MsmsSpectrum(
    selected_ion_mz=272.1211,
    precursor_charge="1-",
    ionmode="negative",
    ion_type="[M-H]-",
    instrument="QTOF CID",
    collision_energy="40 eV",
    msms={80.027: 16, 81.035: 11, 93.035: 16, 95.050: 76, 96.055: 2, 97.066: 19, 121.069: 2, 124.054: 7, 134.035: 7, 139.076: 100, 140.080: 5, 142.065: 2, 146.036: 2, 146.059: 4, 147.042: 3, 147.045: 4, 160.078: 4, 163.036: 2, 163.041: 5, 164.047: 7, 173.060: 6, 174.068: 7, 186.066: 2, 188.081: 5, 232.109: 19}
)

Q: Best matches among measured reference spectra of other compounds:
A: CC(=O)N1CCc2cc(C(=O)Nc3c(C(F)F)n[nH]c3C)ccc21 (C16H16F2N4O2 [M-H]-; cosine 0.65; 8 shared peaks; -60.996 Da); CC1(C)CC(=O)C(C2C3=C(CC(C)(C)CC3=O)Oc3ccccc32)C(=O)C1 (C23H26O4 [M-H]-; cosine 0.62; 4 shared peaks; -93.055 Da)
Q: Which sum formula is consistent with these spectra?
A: C12H17F2N3O2
Q: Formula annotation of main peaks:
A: 232.109 C12H14N3O2-; 188.081 C10H10N3O-; 164.047 C7H6N3O2-; 134.035 C6H4N3O-; 97.066 C6H9O-; 95.050 C6H7O-; 93.035 C6H5O-; 81.035 C5H5O-
Q: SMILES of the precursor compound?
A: Cc1[nH]nc(C(F)F)c1NC(=O)C1OC(C)CC1C
